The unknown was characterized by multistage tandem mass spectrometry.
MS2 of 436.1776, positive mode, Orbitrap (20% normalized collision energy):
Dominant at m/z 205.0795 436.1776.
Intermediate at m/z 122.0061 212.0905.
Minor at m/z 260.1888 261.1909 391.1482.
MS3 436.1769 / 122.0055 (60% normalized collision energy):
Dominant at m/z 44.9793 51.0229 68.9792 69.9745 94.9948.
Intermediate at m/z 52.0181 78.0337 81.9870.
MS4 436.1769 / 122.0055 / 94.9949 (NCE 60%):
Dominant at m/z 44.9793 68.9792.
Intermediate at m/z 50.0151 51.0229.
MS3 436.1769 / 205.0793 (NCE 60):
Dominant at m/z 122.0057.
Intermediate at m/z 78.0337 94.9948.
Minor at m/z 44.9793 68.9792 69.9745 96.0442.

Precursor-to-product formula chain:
C21H25F3N5S+, minus C15H21F3N4 gives C6H4NS+, minus CHN gives C5H3S+
C21H25F3N5S+, minus C10H12F3N3 gives C11H13N2S+
Adduct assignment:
[M+H]+
Candidate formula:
C21H24F3N5S
SMILES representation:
n1c(N2CCN(C3CCN(Cc4ccc(C#N)s4)CC3)CC2)cccc1C(F)(F)F
Title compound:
5-[(4-{4-[6-(trifluoromethyl)pyridin-2-yl]piperazin-1-yl}piperidin-1-yl)methyl]thiophene-2-carbonitrile
